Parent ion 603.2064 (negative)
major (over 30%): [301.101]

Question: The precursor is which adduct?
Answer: [2M-H]-
Question: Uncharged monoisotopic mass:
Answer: 302.1067
Question: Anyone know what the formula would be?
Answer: C16H15FN2O3
Question: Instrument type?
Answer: Bruker timsTOF Pro 2
Question: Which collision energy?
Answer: 20 eV
Question: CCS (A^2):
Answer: 231.6
